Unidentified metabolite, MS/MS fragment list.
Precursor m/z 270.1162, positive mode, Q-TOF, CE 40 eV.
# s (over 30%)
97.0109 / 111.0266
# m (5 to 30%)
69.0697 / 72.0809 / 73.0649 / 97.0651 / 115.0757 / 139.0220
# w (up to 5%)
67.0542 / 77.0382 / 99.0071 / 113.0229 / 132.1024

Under [M+H]+, neutral M equals 270.1162 - 1.0073 = 269.1089 Da.
At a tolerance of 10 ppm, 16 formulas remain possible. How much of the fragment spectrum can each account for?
C13H19NO3S +1.3 ppm, 96%
C8H14F3N5O2 -3.8 ppm, 27%
C7H20N5O2PS +5.2 ppm, 96%
C11H16FN5S -7.9 ppm, 74%
Tie-break: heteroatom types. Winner C13H19NO3S (+1.3 ppm, RDBE 5); runner-up C7H20N5O2PS needs more element kinds.
Fragment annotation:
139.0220 C7H7OS+, loss of C6H13NO2
111.0266 C6H7S+, loss of C7H13NO3
97.0651 C6H9O+, loss of C7H11NO2S
97.0109 C5H5S+, loss of C8H15NO3
72.0809 C4H10N+, loss of C9H10O3S
The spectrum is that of 3-methyl-3-[3-(thiophen-3-yl)propanamido]pentanoic acid, C13H19NO3S, SMILES CCC(C)(CC(=O)O)NC(=O)CCc1ccsc1.
